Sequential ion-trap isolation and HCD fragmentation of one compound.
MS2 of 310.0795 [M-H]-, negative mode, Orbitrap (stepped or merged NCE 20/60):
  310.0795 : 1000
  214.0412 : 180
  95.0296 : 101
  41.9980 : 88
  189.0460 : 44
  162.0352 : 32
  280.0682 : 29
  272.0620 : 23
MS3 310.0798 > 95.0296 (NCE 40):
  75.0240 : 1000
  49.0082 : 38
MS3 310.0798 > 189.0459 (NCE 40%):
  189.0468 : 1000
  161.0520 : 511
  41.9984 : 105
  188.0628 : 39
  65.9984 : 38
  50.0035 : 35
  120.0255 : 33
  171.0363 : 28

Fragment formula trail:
C17H10F2N3O- -(C11H6FN3O)-> C6H4F-
State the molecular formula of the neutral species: C17H11F2N3O. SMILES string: O=C(Nc1cnc(-c2ccc(F)cc2)nc1)c1ccc(F)cc1. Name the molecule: 4-fluoro-N-[2-(4-fluorophenyl)pyrimidin-5-yl]benzamide.
